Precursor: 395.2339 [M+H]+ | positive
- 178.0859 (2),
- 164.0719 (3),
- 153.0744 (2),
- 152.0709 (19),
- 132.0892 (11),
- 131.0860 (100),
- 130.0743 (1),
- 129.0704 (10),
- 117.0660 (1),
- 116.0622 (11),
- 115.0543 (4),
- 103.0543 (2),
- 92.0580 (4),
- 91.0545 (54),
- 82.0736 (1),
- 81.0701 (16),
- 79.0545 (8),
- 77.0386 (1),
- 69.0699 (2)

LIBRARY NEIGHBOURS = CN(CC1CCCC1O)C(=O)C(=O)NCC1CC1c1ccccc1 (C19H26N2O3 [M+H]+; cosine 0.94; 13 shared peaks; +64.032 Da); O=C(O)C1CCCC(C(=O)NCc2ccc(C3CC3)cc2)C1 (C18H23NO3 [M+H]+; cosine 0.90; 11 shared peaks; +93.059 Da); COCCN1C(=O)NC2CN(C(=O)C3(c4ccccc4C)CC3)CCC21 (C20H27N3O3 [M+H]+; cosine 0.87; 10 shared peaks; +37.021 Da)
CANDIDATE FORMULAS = C11H29F3N8O4 (+0.6 ppm), C24H30N2O3 (+2.5 ppm), C20H34F3O2P (+4.5 ppm), C19H30F4N2O2 (+5.8 ppm), C21H31F5O (-7.3 ppm); 54 CHNOPSFCl formulas within 10 ppm
FORMULA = C24H30N2O3
DIAGNOSTIC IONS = 91.0545 = benzyl/tropylium
SMILES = C1C=CCC2C(=O)N(C(CC(C)C)C(=O)NC3CCCc4ccccc43)C(=O)C12
INSTRUMENT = Bruker timsTOF Pro 2
COLLISION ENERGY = 60 eV
CCS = 197.3
